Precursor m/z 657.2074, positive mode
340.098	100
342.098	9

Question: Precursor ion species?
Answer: [2M+Na]+
Question: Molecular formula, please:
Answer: C17H19NO3S
Question: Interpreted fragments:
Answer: 340.098 C17H19NNaO3S+
Question: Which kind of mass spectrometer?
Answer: Bruker timsTOF Pro 2
Question: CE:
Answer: 20/40/60 eV combined
Question: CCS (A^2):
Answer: 250.1
